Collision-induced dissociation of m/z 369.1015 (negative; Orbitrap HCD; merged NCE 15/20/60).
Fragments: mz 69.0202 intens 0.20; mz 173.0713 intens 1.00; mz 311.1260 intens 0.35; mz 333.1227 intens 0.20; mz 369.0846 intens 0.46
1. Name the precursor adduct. [M+Cl]-
2. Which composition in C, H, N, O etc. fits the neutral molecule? C20H18N2O3
3. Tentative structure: Cc1ccc(NC(=O)c2ccco2)cc1NC(=O)Cc1ccccc1
